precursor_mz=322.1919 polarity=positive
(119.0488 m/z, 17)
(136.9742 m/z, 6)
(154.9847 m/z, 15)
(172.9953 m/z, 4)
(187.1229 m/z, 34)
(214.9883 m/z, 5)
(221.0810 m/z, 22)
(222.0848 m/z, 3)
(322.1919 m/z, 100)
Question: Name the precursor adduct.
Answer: [M+H-H2O]+
Question: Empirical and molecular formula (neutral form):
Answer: C20H25N3O2
Question: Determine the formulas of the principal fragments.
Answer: 187.1229 C12H15N2+, 119.0488 C8H7O+
Question: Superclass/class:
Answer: Anilides
Question: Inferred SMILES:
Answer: Cc1ccc(C(=O)NCCCCCC(=O)Nc2ccccc2N)cc1
Question: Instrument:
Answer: Orbitrap ID-X
Question: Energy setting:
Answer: NCE 20
